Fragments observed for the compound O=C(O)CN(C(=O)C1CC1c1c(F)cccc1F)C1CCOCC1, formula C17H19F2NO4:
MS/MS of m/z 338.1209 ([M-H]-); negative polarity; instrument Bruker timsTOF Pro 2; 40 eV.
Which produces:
106.066 | 9; 111.025 | 17; 113.020 | 10; 132.038 | 36; 133.046 | 100; 146.054 | 12; 147.061 | 8; 160.032 | 7; 161.041 | 17; 163.056 | 12; 174.035 | 13; 174.048 | 8; 175.045 | 32; 188.051 | 9; 189.061 | 22; 190.068 | 73; 216.083 | 10; 244.114 | 9; 246.129 | 12; 274.127 | 78
CCS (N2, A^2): 183.0
